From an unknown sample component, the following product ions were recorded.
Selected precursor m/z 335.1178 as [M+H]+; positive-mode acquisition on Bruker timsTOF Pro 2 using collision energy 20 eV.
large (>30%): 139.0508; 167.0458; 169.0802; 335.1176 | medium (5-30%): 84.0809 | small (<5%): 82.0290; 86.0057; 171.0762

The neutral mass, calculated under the [M+H]+ assumption, is 335.1178 - 1.0073 = 334.1105 Da.
Taking C15H18N4O3S from the 78 candidates at 10 ppm (+1.7 ppm error, RDBE 9).
Which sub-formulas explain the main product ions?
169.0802 C8H13N2S+, loss of C7H6N2O3
167.0458 C7H7N2O3+, loss of C8H12N2S
139.0508 C6H7N2O2+, loss of C9H12N2OS
84.0809 C5H10N+, loss of C10H9N3O3S; tetrahydropyridinium (piperidine type)
Matched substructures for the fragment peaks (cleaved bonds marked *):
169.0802 *N1CCCCC1c1nccs1
167.0458 *C(=O)Cn1ccc(=O)n(C)c1=O
139.0508 *Cn1ccc(=O)n(C)c1=O
84.0809 *C1CCCCN1*
So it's Cn1c(=O)ccn(CC(=O)N2CCCCC2c2nccs2)c1=O, which fits C15H18N4O3S.
Because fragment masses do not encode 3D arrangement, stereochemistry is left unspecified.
